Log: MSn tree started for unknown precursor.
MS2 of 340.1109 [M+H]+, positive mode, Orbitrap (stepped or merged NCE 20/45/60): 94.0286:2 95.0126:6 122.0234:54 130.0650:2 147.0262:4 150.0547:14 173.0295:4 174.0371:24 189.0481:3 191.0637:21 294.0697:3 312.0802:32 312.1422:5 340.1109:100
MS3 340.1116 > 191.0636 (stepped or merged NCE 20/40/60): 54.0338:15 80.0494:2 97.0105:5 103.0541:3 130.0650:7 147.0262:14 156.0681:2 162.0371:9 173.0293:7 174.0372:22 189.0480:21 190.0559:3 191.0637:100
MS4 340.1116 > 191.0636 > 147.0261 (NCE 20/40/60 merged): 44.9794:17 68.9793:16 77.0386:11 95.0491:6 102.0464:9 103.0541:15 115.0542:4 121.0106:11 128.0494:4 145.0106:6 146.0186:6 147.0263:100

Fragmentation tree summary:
C18H18N3O2S+ -(C8H7NO2)-> C10H11N2S+ -(CH4N2)-> C9H7S+
1. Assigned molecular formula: C18H17N3O2S
2. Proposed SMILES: CCOc1ccc(C(=O)NCc2cncc(-c3cccs3)c2)cn1
